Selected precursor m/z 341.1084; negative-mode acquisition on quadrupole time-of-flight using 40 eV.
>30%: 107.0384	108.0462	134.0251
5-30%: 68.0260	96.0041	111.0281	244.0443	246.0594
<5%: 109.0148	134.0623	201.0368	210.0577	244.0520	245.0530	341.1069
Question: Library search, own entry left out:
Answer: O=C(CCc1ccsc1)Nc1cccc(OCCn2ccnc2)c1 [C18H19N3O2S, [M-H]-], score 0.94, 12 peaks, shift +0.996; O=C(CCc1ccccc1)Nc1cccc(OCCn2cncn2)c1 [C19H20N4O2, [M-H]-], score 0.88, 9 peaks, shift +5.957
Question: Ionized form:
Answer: [M-H]-
Question: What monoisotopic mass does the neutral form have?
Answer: 342.1150
Question: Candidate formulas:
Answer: C17H18N4O2S (+1.8 ppm), C12H24FN2O4PS (-6.3 ppm), C13H20F2O8 (+8.9 ppm); 78 CHNOPSFCl formulas within 10 ppm
Question: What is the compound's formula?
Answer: C17H18N4O2S
Question: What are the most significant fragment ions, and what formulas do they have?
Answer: 134.0251 C7H4NO2-, 111.0281 C6H7S-, 108.0462 C6H6NO-
Question: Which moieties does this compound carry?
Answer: amide; benzene ring; thiophene
Question: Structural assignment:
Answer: O=C(CCc1ccsc1)Nc1cccc(OCCn2cncn2)c1
